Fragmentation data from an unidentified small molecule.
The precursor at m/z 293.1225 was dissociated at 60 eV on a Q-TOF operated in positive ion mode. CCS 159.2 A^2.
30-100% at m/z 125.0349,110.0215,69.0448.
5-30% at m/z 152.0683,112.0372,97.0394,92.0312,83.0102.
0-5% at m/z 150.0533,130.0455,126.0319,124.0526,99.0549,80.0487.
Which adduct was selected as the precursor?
[M+H]+
Neutral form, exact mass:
292.1147
Annotate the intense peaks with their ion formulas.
152.0683 C6H9F3N+; 125.0349 C5H5N2O2+; 110.0215 C3H3F3N+; 83.0102 C2H2F3+; 69.0448 C3H5N2+
Give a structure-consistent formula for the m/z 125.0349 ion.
C5H5N2O2+
Elemental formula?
C11H15F3N4O2
What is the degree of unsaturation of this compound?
5
Groups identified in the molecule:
amide; tertiary amine; pyrrolidine; imidazole; trifluoromethyl
Structure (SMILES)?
Cn1cc(C(=O)NC2CCN(CC(F)(F)F)C2)[nH]c1=O
What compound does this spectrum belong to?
1-methyl-2-oxo-N-[1-(2,2,2-trifluoroethyl)pyrrolidin-3-yl]-2,3-dihydro-1H-imidazole-4-carboxamide
